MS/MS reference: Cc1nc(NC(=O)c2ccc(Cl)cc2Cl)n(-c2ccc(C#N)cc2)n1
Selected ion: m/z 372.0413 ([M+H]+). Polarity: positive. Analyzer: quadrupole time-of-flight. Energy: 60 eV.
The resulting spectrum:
strong (>30%): 144.9615 [C6H3Cl2+] 172.9565 [C7H3Cl2O+]
medium (5-30%): 108.9849 [C6H2Cl+]
CCS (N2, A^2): 185.7
